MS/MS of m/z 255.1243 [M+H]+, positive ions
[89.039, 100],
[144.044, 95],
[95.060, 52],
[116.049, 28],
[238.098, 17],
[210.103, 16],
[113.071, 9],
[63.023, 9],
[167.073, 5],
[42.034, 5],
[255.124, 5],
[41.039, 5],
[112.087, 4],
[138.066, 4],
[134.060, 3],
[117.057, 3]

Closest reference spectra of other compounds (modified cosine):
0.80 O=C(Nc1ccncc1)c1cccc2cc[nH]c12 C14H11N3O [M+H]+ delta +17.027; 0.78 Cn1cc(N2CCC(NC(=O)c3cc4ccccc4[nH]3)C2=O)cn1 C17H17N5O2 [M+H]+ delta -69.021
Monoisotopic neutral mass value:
254.1168
Which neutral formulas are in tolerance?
C14H14N4O (+1.0 ppm), C10H19FO6 (+1.8 ppm), C14H22S2 (+2.9 ppm), C11H15FN4O2 (-3.5 ppm); 6 CHNOPSFCl formulas within 5 ppm
Provide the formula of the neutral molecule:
C14H14N4O
NEUTRAL_LOSSES:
H3N (ammonia) to 238.098
Enter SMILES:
Cc1cc(CNC(=O)c2cc3ccccc3[nH]2)n[nH]1
MS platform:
Orbitrap ID-X, MSn scans merged into one pseudo-MS2
Collision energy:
merged NCE 20/30/40/60
